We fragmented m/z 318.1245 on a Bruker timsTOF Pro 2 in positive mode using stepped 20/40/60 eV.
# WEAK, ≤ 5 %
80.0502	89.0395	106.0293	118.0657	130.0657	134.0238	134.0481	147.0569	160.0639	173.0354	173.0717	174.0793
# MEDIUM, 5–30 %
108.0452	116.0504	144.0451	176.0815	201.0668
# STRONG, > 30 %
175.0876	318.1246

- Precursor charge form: [M+H]+
- Molecular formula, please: C19H15N3O2
- Tentative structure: O=C(Nc1ccc2oc(C3CC3)nc2c1)c1c[nH]c2ccccc12
